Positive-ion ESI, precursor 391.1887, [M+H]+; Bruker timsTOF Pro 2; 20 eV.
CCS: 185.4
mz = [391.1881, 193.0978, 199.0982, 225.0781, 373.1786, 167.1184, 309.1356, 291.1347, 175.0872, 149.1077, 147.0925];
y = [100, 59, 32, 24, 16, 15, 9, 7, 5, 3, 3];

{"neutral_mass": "390.1804", "precursor_ion": "C21H23N6O2+", "fragments": "373.1786 C21H21N6O+, 225.0781 C12H9N4O+, 199.0982 C11H11N4+, 193.0978 C10H13N2O2+, 167.1184 C9H15N2O+", "neutral_losses": "H2O (water) to 373.1786", "formula": "C21H22N6O2", "rdbe": "14", "groups": "amide; nitrile; benzene ring; pyrazole", "smiles": "N(C(=O)C1CCCOC1c1ccnn1C)c1cc(C)n(-c2cccc(C#N)c2)n1"}
